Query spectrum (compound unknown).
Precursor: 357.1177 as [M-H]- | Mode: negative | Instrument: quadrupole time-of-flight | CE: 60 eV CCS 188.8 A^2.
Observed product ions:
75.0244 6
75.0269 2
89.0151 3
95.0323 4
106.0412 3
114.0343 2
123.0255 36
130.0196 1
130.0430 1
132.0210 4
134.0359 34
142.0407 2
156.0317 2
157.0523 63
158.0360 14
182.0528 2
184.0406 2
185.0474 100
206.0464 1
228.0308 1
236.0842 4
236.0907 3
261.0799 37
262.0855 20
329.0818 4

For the [M-H]- case the neutral comes to 357.1177 + 1.0073 = 358.1250 Da.
93 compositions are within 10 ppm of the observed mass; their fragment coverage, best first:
C18H16F2N4O2 +2.4 ppm, 100%
C15H17F3N4O3 -0.8 ppm, 99%
C19H20FN2O2P +0.9 ppm, 99%
C10H15FN10O4 -3.4 ppm, 99%
C18H16F2N4O2 (+2.4 ppm, RDBE 12) gives the best fit to the product ions.
How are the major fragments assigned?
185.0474 C9H5N4O-, loss of C9H10F2O
158.0360 C8H4N3O-, loss of C10H11F2NO
157.0523 C8H5N4-, loss of C10H10F2O2
123.0255 C7H4FO-, loss of C11H11FN4O
75.0244 C6H3-, loss of C12H12F2N4O2
All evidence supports C18H16F2N4O2 with the connectivity O=C(Nc1ccc2nnc(C3CCC3)n2c1)c1cccc(OC(F)F)c1.
